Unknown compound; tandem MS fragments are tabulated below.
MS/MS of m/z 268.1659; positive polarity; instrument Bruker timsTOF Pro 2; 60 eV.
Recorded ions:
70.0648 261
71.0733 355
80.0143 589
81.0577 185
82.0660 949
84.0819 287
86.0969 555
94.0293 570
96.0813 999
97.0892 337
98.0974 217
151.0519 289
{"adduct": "[M+H]+", "formula": "C13H21N3O3", "groups": "ester; methoxy; tertiary amine; piperazine", "smiles": "COC(=O)c1cnoc1CN1CCN(C)CC1(C)C", "name": "methyl 5-[(2,2,4-trimethylpiperazin-1-yl)methyl]-1,2-oxazole-4-carboxylate"}
